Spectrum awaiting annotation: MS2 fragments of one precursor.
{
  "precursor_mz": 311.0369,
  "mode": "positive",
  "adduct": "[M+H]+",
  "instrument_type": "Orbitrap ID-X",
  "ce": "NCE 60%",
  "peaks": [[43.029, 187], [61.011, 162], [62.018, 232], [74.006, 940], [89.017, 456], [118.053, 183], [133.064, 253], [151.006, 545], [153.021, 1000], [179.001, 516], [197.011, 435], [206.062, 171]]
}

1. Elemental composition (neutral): C12H11ClN4O2S
2. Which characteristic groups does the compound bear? amide, thioether, benzene ring, aryl chloride
3. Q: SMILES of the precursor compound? CSc1nc(=O)c(-c2cc(Cl)ccc2NC(C)=O)n[nH]1
